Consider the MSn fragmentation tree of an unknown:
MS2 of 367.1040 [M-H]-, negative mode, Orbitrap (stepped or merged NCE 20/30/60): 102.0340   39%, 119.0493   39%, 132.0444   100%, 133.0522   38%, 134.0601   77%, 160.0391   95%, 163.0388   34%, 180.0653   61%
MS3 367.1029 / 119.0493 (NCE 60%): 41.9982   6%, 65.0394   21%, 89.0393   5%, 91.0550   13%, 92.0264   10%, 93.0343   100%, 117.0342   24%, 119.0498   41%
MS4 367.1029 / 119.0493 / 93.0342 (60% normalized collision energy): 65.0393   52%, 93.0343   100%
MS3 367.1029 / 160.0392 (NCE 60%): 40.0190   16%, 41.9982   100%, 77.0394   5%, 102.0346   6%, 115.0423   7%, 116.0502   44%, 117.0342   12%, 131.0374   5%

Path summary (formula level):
C18H15N4O5-, minus C10H8N4O4 gives C8H7O-, minus C2H2 gives C6H5O-
Which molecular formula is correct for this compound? C18H16N4O5
Translate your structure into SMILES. O=C(Cn1nnc2ccccc2c1=O)NC(Cc1ccc(O)cc1)C(=O)O
